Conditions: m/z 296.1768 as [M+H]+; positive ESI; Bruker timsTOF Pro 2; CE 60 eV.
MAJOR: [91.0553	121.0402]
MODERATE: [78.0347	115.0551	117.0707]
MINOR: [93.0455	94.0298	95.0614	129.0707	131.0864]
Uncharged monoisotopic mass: 295.1685. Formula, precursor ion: C18H22N3O+. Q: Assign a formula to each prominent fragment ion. 121.0402 C6H5N2O+; 117.0707 C9H9+; 115.0551 C9H7+; 91.0553 C7H7+; 78.0347 C5H4N+. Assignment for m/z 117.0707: C9H9+. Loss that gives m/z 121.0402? C12H17N. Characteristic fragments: 91.0553 = benzyl/tropylium. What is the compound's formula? C18H21N3O. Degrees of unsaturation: 10. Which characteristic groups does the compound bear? urea, benzene ring, pyridine. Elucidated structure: O=C(Nc1cccnc1)N1CCCCCC1c1ccccc1.
